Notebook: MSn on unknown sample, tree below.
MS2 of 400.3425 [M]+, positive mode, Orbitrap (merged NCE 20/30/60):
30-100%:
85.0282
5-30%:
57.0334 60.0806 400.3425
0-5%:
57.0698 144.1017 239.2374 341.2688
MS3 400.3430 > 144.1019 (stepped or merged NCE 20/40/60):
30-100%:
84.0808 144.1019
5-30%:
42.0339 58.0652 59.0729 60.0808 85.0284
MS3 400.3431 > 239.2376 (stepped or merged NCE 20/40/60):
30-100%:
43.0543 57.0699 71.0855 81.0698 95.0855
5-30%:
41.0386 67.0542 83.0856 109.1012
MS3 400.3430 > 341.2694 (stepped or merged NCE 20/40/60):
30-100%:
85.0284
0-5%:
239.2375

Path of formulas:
C23H46NO4+ -(C16H32O2)-> C7H14NO2+
C23H46NO4+ -(C7H15NO3)-> C16H31O+
C23H46NO4+ -(C3H9N)-> C20H37O4+
FORMULA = C23H46NO4+
NP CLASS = Fatty acids; Fatty esters
SMILES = C(CCCCCCCC)CCCCCCC(=O)OC(CC(=O)O)C[N+](C)(C)C
NAME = L-Palmitoylcarnitine
